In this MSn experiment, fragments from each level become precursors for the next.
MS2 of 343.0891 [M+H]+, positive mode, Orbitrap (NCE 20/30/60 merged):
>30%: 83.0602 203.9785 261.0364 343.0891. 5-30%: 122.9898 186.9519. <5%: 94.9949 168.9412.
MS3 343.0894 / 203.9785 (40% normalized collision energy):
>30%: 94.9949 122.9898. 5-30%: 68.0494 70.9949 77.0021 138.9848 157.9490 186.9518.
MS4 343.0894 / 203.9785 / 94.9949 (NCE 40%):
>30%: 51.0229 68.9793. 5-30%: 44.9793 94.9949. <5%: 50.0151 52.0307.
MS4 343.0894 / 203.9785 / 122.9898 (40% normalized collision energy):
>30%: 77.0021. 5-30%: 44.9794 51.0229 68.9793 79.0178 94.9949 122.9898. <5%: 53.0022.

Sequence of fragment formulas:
C13H19N4O3S2+, minus C7H13N3 gives C6H6NO3S2+, minus CH3NO3S gives C5H3S+
C13H19N4O3S2+, minus C7H13N3 gives C6H6NO3S2+, minus H3NO2S gives C6H3OS+
Formula	C13H18N4O3S2
Smiles	Cc1cc(S(N)(=O)=O)sc1C(=O)NCCCn1ccnc1C
